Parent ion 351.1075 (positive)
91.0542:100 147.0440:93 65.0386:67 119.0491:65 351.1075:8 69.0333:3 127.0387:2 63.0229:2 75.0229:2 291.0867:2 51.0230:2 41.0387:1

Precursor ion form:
[M+H-H2O]+
Formula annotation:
C17H20O9
Which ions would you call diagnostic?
147.0440 = coumaroyl acylium; 91.0542 = benzyl/tropylium
Compound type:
Cinnamic acids and derivatives / Hydroxycinnamic acids and derivatives
Which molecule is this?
[4-acetyloxy-2,5-dihydroxy-6-(hydroxymethyl)oxan-3-yl] (E)-3-(4-hydroxyphenyl)prop-2-enoate
2D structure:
CC(=O)OC1C(O)C(CO)OC(O)C1OC(=O)C=Cc1ccc(O)cc1
Instrument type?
Orbitrap ID-X, MSn scans merged into one pseudo-MS2
CE:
merged NCE 15/20/30/40/60
